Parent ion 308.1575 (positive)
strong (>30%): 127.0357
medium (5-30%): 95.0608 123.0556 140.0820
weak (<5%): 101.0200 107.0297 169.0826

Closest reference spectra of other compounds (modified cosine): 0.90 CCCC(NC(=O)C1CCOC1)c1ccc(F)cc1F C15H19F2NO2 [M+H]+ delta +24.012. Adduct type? [M+H]+. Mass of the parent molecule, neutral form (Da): 307.1496. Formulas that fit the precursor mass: C18H23ClFN (-0.3 ppm), C16H19F2N3O (+2.0 ppm), C14H24F2NO2P (-3.4 ppm), C10H21F4N3O3 (-5.5 ppm), C11H22FN5O2S (+7.8 ppm); 21 CHNOPSFCl formulas within 10 ppm. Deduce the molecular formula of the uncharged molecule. C16H19F2N3O. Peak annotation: 169.0826 C10H11F2+; 140.0820 C6H10N3O+; 127.0357 C7H5F2+; 123.0556 C6H7N2O+; 95.0608 C5H7N2+. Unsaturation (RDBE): 8. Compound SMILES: CCCC(NC(=O)Cc1cc(C)[nH]n1)c1ccc(F)cc1F. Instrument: Bruker timsTOF Pro 2. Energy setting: 20/40/60 eV combined. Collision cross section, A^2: 178.5.
